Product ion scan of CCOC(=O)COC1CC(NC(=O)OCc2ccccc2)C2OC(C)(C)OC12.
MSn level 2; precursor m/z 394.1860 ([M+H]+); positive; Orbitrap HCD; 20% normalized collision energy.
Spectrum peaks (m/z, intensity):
(91.054 1.00) (154.050 0.27) (188.107 0.09) (228.087 0.32) (286.128 0.12) (292.154 0.18) (336.144 0.13) (350.196 0.15)
